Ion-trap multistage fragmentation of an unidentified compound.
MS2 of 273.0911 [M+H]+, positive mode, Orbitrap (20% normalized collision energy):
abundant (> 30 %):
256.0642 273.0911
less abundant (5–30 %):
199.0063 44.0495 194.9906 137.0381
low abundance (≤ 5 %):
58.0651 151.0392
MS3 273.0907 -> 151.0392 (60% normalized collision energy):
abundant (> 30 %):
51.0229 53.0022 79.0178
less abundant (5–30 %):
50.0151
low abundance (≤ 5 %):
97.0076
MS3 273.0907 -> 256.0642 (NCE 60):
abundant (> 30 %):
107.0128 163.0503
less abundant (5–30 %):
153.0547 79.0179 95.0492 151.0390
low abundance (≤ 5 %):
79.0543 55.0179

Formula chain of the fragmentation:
C11H17N2O4S+ -(H3N)-> C11H14NO4S+
{"formula": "C11H16N2O4S", "smiles": "CN(CCN)S(=O)(=O)c1ccc2c(c1)OCCO2"}
